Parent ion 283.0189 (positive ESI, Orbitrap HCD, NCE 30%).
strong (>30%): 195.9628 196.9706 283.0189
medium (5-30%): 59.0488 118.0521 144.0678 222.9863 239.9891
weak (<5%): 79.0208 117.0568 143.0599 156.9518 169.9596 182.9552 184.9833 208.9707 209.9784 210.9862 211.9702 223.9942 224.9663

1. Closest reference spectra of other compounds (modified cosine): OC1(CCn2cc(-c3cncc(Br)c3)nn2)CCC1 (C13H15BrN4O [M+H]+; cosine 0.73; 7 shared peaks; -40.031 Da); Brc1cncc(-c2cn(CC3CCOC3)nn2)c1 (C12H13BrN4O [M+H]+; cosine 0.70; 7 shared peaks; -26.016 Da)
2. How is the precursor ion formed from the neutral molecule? [M+H]+
3. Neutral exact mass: 282.0116
4. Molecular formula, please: C10H11BrN4O
5. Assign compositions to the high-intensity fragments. 156.9518 C5H4BrN+; 59.0488 C3H7O+
6. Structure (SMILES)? COCCn1cc(-c2cncc(Br)c2)nn1
